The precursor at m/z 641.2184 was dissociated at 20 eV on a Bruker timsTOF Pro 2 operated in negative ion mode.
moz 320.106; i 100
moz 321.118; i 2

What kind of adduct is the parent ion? [2M-H]-. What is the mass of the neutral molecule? 321.1125. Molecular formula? C15H16FN3O4.
